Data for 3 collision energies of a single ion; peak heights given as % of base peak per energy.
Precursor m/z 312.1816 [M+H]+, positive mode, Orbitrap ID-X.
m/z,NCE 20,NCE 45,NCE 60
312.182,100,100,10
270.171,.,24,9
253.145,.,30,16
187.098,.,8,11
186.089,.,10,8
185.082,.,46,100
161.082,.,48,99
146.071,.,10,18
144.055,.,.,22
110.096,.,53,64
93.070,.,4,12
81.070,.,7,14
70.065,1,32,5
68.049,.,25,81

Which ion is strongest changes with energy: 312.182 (C17H22N5O+) at the low end, 185.082 (C10H9N4+) at the high end.
Write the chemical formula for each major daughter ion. 270.171 C15H20N5+, 253.145 C15H17N4+, 187.098 C10H11N4+, 186.089 C10H10N4+, 185.082 C10H9N4+, 161.082 C8H9N4+, 146.071 C8H8N3+, 144.055 C8H6N3+. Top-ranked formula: C17H21N5O. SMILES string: CC(=O)N1CC2CC(C)N(c3nc(C)nc4cnccc34)C2C1.
